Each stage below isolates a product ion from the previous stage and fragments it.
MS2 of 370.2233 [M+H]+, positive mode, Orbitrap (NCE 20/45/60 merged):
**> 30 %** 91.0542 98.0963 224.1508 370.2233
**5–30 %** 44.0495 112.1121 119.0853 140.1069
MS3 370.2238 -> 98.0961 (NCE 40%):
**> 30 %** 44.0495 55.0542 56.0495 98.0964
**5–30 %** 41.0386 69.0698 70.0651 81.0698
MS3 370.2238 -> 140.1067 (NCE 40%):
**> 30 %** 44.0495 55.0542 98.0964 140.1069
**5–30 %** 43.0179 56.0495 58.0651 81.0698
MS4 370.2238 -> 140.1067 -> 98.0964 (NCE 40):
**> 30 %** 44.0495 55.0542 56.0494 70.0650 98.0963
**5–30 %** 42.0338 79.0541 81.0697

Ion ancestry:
C20H28N5O2+ -(C14H16N4O2)-> C6H12N+
C20H28N5O2+ -(C12H14N4O)-> C8H14NO+ -(C2H2O)-> C6H12N+
formula	C20H27N5O2
smiles	CCC(C(=O)Nc1ncn(CC(=O)N2CCCCCC2)n1)c1ccccc1
